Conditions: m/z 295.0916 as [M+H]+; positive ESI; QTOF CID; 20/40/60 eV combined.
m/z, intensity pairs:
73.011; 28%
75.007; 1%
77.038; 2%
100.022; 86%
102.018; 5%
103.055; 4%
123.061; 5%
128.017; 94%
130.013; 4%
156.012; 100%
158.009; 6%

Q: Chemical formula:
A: C14H15FN2O2S
Q: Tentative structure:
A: Cc1csc(=O)n1CC(=O)NCCc1ccc(F)cc1
